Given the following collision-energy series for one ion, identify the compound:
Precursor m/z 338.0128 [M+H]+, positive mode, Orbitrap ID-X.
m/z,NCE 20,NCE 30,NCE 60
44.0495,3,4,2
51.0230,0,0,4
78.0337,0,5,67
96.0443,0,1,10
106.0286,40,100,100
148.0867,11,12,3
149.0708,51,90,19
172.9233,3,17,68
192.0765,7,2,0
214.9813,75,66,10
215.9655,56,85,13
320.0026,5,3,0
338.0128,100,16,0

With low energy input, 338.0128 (C13H13BrN3O3+) is the prominent product ion; with high energy input, 106.0286 (C6H4NO+) is.
Fragments	215.9655 C7H7BrNO2+; 214.9813 C7H8BrN2O+; 172.9233 C5H2BrO2+; 149.0708 C8H9N2O+; 148.0867 C8H10N3+; 106.0286 C6H4NO+; 96.0443 C5H6NO+; 78.0337 C5H4N+
Formula	C13H12BrN3O3
Name	N-(2-{[(5-bromofuran-2-yl)carbonyl]amino}ethyl)pyridine-3-carboxamide
Smiles	O=C(NCCNC(=O)c1ccc(Br)o1)c1cccnc1
